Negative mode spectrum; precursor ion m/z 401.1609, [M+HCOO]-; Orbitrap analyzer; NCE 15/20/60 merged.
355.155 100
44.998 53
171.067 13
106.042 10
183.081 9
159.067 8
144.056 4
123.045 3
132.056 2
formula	C22H20N4O
precursor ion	C23H21N4O3-
class	Benzenoids > Benzene and substituted derivatives > Diphenylethers
smiles	Nc1ccc2ncnc(NCCc3ccc(Oc4ccccc4)cc3)c2c1
